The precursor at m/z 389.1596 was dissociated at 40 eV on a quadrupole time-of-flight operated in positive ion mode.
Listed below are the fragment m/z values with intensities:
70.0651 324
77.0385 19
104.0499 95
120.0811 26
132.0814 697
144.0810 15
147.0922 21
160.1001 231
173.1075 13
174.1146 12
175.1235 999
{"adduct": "[M+H]+", "precursor_ion": "C20H20F3N4O+", "formula": "C20H19F3N4O", "rdbe": "12", "groups": "tertiary amine; aniline nitrogen; benzene ring; piperazine; trifluoromethyl", "smiles": "FC(F)(F)c1cccc(-c2noc(CN3CCN(c4ccccc4)CC3)n2)c1"}
